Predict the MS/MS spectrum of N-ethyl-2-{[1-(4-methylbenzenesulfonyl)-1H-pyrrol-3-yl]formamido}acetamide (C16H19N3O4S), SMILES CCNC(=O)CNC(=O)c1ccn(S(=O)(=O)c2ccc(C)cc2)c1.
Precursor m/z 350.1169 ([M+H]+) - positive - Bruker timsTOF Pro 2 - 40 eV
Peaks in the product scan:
91.055 (100), 119.062 (3), 155.016 (76), 157.013 (3), 248.039 (36)
